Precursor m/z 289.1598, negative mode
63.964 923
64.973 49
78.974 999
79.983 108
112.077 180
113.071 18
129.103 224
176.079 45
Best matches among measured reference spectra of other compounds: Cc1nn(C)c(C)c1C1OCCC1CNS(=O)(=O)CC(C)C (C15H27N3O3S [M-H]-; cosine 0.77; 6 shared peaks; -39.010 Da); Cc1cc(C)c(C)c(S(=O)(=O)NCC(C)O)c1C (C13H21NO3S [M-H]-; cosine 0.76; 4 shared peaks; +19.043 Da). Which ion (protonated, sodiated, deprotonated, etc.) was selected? [M-H]-. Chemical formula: C13H26N2O3S. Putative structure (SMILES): N(CCC)C(=O)C(C)NS(=O)(=O)CC1CCCCC1. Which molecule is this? 2-(cyclohexylmethanesulfonamido)-N-propylpropanamide. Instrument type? Bruker timsTOF Pro 2. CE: 60 eV. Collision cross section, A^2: 173.5.
